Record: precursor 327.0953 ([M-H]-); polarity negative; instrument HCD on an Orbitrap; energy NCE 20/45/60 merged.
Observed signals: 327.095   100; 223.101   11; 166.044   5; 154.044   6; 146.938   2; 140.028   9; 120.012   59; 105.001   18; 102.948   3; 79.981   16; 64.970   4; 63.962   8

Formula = C13H20N4O2S2
Smiles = CSc1nccc(N2CCCC(NS(=O)(=O)C3CC3)C2)n1
Name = N-{1-[2-(methylsulfanyl)pyrimidin-4-yl]piperidin-3-yl}cyclopropanesulfonamide
